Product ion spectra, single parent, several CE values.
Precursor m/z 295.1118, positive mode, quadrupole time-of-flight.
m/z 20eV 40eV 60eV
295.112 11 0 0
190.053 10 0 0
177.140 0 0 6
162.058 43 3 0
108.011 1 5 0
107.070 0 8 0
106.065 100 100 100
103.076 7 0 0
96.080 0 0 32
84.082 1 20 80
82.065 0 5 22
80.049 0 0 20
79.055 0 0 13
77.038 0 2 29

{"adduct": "[M+H-CH3OH]+", "formula": "C15H22N2O4S", "smiles": "COCc1ccc(NC(=O)C2CCN(S(C)(=O)=O)CC2)cc1", "name": "1-methanesulfonyl-N-[4-(methoxymethyl)phenyl]piperidine-4-carboxamide"}
